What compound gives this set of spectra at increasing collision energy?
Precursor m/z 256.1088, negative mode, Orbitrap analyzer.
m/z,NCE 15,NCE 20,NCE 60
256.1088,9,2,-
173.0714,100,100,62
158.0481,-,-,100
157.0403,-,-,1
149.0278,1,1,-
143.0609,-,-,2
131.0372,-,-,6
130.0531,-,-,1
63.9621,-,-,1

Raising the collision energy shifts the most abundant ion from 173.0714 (C10H9N2O-) to 158.0481 (C9H6N2O-).
Question: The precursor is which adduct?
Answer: [M-H]-
Question: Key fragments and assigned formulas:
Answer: 173.0714 C10H9N2O-, 158.0481 C9H6N2O-
Question: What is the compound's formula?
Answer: C14H15N3O2
Question: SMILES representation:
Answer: Cn1c(=O)ccc2ccc(NC(=O)NC3CC3)cc21
